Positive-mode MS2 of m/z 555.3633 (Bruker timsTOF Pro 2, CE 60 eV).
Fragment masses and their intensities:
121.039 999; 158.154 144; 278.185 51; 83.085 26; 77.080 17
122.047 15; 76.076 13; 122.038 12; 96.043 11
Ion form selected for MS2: [2M+H]+
MolecularFormula: C15H23N3O2
Which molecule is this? 3-(2-methoxyethyl)-3-(2-methylcyclopentyl)-1-(pyridin-3-yl)urea
Resolved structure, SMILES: COCCN(C(=O)Nc1cccnc1)C1CCCC1C
